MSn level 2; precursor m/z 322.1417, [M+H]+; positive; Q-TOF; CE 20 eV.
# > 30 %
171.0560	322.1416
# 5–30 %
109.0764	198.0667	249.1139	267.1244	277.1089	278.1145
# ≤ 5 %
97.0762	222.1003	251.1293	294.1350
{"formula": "C16H15N7O", "groups": "benzene ring, imidazole, pyrazole", "smiles": "CCn1ccnc1Cn1nnc2c(cnn2-c2ccccc2)c1=O"}
